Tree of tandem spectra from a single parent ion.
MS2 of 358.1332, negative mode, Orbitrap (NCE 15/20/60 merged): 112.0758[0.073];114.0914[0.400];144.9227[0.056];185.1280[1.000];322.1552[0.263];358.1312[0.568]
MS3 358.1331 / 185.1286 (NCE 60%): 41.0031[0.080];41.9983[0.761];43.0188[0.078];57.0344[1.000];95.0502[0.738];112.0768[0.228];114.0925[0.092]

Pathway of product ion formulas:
C16H22ClFN3O3-, minus C7H5ClFNO gives C9H17N2O2-
adduct: [M+Cl]-
formula: C16H22FN3O3
smiles: CCNC(=O)NC1CCCC(OC(=O)Nc2ccc(F)cc2)C1
name: 3-(3-Ethylureido)cyclohexyl (4-fluorophenyl)carbamate
